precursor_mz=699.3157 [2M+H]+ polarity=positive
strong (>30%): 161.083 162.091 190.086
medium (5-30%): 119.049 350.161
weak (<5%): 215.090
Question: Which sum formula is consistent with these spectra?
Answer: C19H19N5O2
Question: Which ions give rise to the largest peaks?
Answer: 350.161 C19H20N5O2+, 190.086 C11H12NO2+, 162.091 C10H12NO+, 161.083 C8H9N4+, 119.049 C8H7O+
Question: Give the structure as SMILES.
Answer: Cc1cccc(C(=O)NC(C)C(=O)Nc2ccc(-c3nnc[nH]3)cc2)c1
Question: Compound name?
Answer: 2-[(3-methylphenyl)formamido]-N-[4-(4H-1,2,4-triazol-3-yl)phenyl]propanamide
Question: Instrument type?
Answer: Bruker timsTOF Pro 2
Question: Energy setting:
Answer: 40 eV
Question: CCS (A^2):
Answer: 274.4
